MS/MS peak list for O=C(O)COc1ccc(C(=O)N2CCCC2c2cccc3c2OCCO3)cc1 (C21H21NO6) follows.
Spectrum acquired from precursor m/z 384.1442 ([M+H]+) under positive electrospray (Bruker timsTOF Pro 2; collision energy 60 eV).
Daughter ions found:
Product m/z  Abundance  annotation
189.092  2  C12H13O2+
179.035  46  C9H7O4+
174.069  6  C11H10O2+
149.061  3  C9H9O2+
121.030  100  C7H5O2+
118.042  3  C8H6O+
117.071  4  C9H9+
115.055  3  C9H7+
109.029  3  C6H5O2+
93.034  11  C6H5O+
